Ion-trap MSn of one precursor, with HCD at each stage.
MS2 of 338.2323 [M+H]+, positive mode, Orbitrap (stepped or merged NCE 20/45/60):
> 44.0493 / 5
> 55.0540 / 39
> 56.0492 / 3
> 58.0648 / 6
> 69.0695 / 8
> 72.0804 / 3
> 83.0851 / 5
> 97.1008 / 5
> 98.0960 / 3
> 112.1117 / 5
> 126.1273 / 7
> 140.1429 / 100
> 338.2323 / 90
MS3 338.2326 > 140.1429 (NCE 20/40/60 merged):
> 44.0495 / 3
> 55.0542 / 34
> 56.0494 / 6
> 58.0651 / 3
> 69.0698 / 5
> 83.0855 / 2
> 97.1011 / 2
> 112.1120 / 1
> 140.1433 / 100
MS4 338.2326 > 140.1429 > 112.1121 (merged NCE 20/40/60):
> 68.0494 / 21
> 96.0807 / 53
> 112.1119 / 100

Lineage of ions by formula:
C19H32NO4+ -(C10H14O4)-> C9H18N+ -(C2H4)-> C7H14N+
Determine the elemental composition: C19H31NO4
Canonical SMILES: C1C(C)CC(C)CN1CCOCCOc1c(OC)cccc1OC
